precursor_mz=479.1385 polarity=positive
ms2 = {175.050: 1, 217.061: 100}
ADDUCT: [M+H]+
CANDIDATE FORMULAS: C24H22N4O5S (+0.3 ppm), C15H26Cl2F2N6O5 (+0.5 ppm), C17H28ClN6O4PS (-1.4 ppm), C27H18F4N2O2 (+1.6 ppm), C17H24F5N2O6P (+4.2 ppm); 199 CHNOPSFCl formulas within 5 ppm
FORMULA: C24H22N4O5S
GROUPS: amide, aniline nitrogen, sulfonamide, benzene ring, pyrimidine
SMILES: Cc1ccc(NC(=O)CCn2c(=O)[nH]c(=O)c3ccccc32)cc1NS(=O)(=O)c1ccccc1
INSTRUMENT: Orbitrap ID-X
COLLISION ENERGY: NCE 15
